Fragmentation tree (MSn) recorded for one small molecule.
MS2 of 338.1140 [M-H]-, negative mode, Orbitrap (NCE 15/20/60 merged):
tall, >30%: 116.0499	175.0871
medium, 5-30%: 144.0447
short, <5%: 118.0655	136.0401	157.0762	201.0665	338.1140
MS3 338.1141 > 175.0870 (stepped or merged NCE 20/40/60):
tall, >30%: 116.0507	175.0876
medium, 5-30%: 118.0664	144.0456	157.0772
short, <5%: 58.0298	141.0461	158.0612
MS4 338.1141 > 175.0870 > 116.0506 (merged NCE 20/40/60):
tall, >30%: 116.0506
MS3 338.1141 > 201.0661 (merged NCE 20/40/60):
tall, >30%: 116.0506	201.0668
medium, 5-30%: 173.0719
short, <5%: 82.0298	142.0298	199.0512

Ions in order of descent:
C18H16N3O4- -(C8H5NO3)-> C10H11N2O- -(C2H5NO)-> C8H6N-
C18H16N3O4- -(C7H7NO2)-> C11H9N2O2-
formula	C18H17N3O4
smiles	CNC(=O)C1Cc2ccccc2N1C(=O)Nc1ccc2c(c1)OCO2
